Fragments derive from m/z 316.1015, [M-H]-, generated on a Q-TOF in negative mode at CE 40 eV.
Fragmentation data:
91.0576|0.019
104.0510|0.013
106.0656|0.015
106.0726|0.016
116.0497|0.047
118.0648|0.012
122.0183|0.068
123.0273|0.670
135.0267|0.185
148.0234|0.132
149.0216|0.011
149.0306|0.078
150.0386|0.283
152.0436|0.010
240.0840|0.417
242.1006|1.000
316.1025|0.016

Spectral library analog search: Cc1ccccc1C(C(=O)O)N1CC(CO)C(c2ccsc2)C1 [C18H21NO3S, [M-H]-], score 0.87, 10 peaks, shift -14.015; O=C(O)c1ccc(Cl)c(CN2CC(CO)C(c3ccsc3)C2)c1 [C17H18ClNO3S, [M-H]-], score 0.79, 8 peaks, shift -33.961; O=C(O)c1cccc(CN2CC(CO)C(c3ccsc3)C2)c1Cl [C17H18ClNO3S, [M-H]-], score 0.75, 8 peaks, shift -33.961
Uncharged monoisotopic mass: 317.1086
Formula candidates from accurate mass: C11H18F3NO6 (+0.5 ppm), C17H19NO3S (+0.7 ppm), C9H23N3O5S2 (+2.7 ppm), C12H20ClN5OS (+3.4 ppm), C11H22Cl2FN3O2 (+4.6 ppm); 49 CHNOPSFCl formulas within 10 ppm
What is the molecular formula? C17H19NO3S
The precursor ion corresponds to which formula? C17H18NO3S-
Translate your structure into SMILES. O=C(O)c1cccc(CN2CC(CO)C(c3ccsc3)C2)c1
